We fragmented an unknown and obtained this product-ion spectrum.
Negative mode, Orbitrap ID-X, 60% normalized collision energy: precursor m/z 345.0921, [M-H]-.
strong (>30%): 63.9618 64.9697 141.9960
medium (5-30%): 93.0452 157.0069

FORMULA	C17H18N2O4S
SMILES	O=C(O)c1cncc(S(=O)(=O)N2CCC(Cc3ccccc3)C2)c1
